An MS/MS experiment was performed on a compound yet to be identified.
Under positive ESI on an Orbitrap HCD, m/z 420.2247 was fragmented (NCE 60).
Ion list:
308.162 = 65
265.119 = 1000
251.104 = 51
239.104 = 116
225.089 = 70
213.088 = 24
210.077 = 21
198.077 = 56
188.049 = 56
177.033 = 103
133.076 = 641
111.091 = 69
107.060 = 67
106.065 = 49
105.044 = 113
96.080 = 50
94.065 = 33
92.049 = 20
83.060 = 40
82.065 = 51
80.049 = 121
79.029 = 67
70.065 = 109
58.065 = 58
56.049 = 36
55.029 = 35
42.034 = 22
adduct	[M+H]+
formula	C21H25N9O
smiles	CC(C)c1noc(CN2CCCN(c3ccc4nnc(-c5cccnc5)n4n3)CC2)n1
